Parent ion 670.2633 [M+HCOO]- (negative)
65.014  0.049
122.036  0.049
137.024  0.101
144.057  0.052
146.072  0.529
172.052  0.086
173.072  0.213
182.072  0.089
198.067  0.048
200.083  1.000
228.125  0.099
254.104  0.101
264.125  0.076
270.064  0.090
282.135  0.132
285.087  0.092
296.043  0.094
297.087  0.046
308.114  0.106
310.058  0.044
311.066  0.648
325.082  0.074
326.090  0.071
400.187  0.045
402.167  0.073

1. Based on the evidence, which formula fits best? C33H35N7O6
2. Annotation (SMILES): N(C(=O)c1cnc(Nc2ccc(C)c(NC(=O)C=C)c2)nc1NC)c1cc(NC(=O)c2cc(OC)c(OC)c(OC)c2)ccc1C
3. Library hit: CHMFL-BMX-078
4. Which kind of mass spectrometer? Orbitrap ID-X
5. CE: NCE 60%
